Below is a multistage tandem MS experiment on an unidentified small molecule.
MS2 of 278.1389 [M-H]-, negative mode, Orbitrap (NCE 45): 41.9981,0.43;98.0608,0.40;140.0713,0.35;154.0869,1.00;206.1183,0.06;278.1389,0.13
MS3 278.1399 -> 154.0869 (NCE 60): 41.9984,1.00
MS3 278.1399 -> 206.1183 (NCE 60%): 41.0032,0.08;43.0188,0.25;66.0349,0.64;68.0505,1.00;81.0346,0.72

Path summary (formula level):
C15H20NO4- -(C7H8O2)-> C8H12NO2-
C15H20NO4- -(C3H4O2)-> C12H16NO2-
1. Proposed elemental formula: C15H21NO4
2. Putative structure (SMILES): O=C(NC1CC=CCC1C(=O)O)C1CCC2CC1CO2
